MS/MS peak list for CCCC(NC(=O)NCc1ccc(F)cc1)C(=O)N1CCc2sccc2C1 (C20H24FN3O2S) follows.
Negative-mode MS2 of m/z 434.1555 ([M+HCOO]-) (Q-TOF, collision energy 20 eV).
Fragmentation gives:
[
434.153;3%
388.151;29% (C20H23FN3O2S-)
249.105;100% (C13H14FN2O2-)
237.107;6%
]
Ion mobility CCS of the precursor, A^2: 200.9
